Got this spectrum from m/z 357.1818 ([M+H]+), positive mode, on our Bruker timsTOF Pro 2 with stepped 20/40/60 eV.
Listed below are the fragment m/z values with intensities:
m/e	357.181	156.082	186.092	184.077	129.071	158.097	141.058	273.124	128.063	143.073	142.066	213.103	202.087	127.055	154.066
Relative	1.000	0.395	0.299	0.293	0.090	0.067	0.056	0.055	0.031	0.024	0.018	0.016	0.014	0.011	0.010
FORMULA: C20H24N2O4
FRAGMENTS: 186.092 C12H12NO+, 184.077 C12H10NO+, 158.097 C11H12N+, 156.082 C11H10N+, 141.058 C10H7N+
SMILES: Cc1ccc2nc(C)c(C(=O)N(CCC(=O)O)C3CCOCC3)cc2c1
